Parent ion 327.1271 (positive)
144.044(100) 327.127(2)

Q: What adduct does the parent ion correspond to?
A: [M+H]+
Q: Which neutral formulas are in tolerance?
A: C17H18N4OS (-0.9 ppm), C14H19FN4O2S (-4.5 ppm), C14H25ClFO3P (-4.8 ppm); 26 CHNOPSFCl formulas within 5 ppm
Q: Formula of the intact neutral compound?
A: C17H18N4OS
Q: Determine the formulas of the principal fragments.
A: 144.044 C9H6NO+
Q: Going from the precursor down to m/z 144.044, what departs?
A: C8H13N3S
Q: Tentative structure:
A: O=C(NC1CCN(c2nccs2)CC1)c1ccc2cc[nH]c2c1
Q: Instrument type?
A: Orbitrap ID-X
Q: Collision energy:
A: 30% (normalized)
